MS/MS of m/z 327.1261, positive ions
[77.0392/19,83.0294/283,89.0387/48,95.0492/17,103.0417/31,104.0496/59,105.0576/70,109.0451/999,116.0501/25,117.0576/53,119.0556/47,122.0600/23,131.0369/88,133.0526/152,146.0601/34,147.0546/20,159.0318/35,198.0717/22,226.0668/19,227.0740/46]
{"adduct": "[M+H]+", "formula": "C17H15FN4O2", "precursor_ion": "C17H16FN4O2+", "fragments": "109.0451 C7H6F+, 104.0496 C7H6N+, 89.0387 C7H5+", "diagnostic_ions": "109.0451 = fluorobenzyl", "rdbe": "12", "smiles": "COc1ccc(-n2cc(C(=O)NCc3ccccc3F)nn2)cc1", "name": "N-[(2-fluorophenyl)methyl]-1-(4-methoxyphenyl)-1H-1,2,3-triazole-4-carboxamide", "instrument": "Bruker timsTOF Pro 2", "collision_energy": "60 eV", "ccs": "181.9"}
